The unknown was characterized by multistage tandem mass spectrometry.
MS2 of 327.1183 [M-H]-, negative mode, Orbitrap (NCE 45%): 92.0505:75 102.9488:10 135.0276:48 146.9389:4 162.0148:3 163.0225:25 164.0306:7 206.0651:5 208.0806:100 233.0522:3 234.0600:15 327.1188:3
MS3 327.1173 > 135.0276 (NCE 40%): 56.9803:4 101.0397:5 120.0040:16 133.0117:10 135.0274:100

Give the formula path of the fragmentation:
C18H19N2O2S- -(C10H12N2O2)-> C8H7S-
Molecular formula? C18H20N2O2S. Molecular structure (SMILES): CN(C)C(=O)c1cc2c(s1)CCC(C(=O)Nc1ccccc1)C2. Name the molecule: N2,N2-DIMETHYL-N5-PHENYL-4,5,6,7-TETRAHYDRO-1-BENZOTHIOPHENE-2,5-DICARBOXAMIDE.
